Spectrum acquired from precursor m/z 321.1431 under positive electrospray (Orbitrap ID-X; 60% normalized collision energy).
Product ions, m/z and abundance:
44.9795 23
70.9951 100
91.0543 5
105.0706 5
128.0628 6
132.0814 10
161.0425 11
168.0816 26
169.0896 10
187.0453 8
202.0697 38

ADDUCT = [M+H]+
FORMULA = C17H21FN2OS
SMILES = OCC1CC(F)CN1Cc1csc(CCc2ccccc2)n1
